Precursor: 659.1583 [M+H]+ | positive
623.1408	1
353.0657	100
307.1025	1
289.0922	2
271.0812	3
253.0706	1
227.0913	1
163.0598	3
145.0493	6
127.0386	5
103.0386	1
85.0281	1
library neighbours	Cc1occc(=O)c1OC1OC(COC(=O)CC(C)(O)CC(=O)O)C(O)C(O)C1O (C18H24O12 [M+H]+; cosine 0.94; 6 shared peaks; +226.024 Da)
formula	C31H30O16
precursor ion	C31H31O16+
fragments	353.0657 C19H13O7+, 163.0598 C6H11O5+, 145.0493 C6H9O4+, 127.0386 C6H7O3+
class	Coumarins and derivatives / Coumarin glycosides
np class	Shikimates and Phenylpropanoids / Coumarins
name	HY-N8128
smiles	COc1cc2cc(Oc3ccc4ccc(=O)oc4c3)c(=O)oc2cc1OC1OC(COC(=O)CC(C)(O)CC(=O)O)C(O)C(O)C1O
reported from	Wikstroemia retusa, Wikstroemia canescens and others
instrument	Orbitrap ID-X
collision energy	NCE 15
